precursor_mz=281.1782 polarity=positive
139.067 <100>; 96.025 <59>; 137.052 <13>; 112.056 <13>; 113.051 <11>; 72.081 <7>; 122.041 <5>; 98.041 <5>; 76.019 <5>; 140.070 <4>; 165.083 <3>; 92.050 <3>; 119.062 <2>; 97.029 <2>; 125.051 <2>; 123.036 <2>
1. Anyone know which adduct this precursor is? [M+H]+
2. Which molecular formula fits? C14H21FN4O
3. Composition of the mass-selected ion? C14H22FN4O+
4. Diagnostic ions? 72.081 = valine immonium
5. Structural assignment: CC(C)C(N)C(=O)N1CCN(c2ccc(F)cn2)CC1
6. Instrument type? Bruker timsTOF Pro 2
7. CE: 60 eV
8. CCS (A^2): 166.8
